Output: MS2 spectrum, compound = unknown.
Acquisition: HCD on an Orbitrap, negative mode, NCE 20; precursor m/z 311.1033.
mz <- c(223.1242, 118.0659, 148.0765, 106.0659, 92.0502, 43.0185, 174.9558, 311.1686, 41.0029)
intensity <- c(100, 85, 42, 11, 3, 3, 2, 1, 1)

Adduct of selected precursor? [M-H]-. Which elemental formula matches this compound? C17H16N2O4. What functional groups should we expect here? carbamate; benzene ring. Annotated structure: O=C(Nc1ccccc1)OCC1CN(c2ccccc2)C(=O)O1.
